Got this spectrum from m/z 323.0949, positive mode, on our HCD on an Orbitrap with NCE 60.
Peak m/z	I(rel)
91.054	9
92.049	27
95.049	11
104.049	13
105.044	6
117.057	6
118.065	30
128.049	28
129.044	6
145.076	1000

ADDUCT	[M+H]+
NEUTRAL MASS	322.0888
CANDIDATE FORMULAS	C14H12F2N4O3 (-0.4 ppm), C14H20F2O2S2 (+1.1 ppm), C17H14N4OS (-3.8 ppm), C11H18F4O4S (+4.4 ppm), C18H20Cl2O (-4.6 ppm); 38 CHNOPSFCl formulas within 5 ppm
FORMULA	C17H14N4OS
FRAGMENTS	145.076 C9H9N2+
RDBE	13
SMILES	Cn1c(CSc2nc(=O)c3ccccc3[nH]2)nc2ccccc21
